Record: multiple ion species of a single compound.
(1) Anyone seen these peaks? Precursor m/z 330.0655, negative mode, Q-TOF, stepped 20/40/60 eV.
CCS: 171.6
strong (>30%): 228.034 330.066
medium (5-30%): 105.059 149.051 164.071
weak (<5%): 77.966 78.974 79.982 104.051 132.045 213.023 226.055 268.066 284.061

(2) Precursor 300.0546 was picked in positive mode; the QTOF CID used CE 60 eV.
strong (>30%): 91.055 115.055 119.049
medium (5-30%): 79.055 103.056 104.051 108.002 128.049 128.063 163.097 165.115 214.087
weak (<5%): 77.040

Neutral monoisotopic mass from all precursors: 331.0728 from 330.0655 as [M-H]-, 331.0735 from 300.0546 as [M+H-CH3OH]+.
{"formula": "C13H17NO7S", "fragments": "from the [M-H]- precursor, 228.034 C9H10NO4S-", "smiles": "COC(=O)c1cccc(S(=O)(=O)NCC(C)(O)C(=O)O)c1C"}
